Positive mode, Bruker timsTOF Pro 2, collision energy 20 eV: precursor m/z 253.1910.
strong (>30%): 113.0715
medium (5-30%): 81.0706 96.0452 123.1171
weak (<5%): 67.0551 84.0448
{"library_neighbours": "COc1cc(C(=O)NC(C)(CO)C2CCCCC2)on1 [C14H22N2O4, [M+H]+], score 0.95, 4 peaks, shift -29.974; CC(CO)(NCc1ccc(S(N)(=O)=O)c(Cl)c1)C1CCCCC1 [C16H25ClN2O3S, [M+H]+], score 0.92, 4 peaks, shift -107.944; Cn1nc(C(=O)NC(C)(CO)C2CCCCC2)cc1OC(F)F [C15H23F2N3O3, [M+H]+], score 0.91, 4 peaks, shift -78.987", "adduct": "[M+H]+", "candidate_formulas": "C14H24N2O2 (-0.2 ppm), C11H25FN2O3 (-4.7 ppm), C12H23F3N2 (+9.5 ppm); 6 CHNOPSFCl formulas within 10 ppm", "formula": "C14H24N2O2", "fragments": "123.1171 C9H15+, 113.0715 C5H9N2O+, 96.0452 C5H6NO+, 81.0706 C6H9+", "smiles": "Cc1cc(CNC(C)(CO)C2CCCCC2)on1", "name": "2-cyclohexyl-2-{[(3-methyl-1,2-oxazol-5-yl)methyl]amino}propan-1-ol"}
